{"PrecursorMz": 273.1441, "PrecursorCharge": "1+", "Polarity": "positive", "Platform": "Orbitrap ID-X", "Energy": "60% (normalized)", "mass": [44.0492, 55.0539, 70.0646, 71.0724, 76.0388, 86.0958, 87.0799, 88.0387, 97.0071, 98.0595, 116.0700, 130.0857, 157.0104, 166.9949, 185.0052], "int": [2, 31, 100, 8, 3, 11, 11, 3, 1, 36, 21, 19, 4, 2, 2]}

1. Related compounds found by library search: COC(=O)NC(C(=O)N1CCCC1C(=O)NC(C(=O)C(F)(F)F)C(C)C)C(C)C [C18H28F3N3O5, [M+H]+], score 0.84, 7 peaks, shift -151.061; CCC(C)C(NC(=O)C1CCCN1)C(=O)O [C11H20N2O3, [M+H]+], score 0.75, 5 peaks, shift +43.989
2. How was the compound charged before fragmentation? [M+H]+
3. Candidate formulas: C12H20N2O5 (-1.5 ppm), C18H18F2 (-3.1 ppm), C13H24N2S2 (-4.7 ppm); 9 CHNOPSFCl formulas within 5 ppm
4. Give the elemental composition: C12H20N2O5
5. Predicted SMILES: O=C(O)C1CCCN1C(=O)C(NC(=O)OC)C(C)C
